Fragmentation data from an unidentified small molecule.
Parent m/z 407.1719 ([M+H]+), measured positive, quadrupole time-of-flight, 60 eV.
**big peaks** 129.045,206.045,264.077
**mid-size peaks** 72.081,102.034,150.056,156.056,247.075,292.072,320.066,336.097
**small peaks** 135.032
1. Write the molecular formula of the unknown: C22H22N4O4
2. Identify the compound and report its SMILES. COc1cc(NC(=O)c2cnc3ccccc3n2)c(C(=O)N2CCCC2)cc1OC
